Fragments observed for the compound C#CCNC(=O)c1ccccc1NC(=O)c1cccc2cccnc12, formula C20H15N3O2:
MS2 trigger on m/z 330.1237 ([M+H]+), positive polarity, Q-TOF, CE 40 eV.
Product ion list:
128.050 148 C9H6N+
156.045 999 C10H6NO+
275.082 367 C17H11N2O2+
CCS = 179.1
